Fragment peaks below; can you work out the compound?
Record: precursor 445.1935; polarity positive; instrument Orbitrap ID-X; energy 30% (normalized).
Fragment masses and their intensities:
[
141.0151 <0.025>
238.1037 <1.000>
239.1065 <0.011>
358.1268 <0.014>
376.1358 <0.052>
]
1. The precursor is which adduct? [M+H]+
2. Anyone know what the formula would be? C24H26F2N2O4
3. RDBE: 12
4. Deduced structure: O=C(c1ccc(OCC2CCCN(C(=O)c3ccc(F)c(F)c3)C2)cc1)N1CCOCC1
5. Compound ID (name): 4-(4-{[1-(3,4-difluorobenzoyl)piperidin-3-yl]methoxy}benzoyl)morpholine
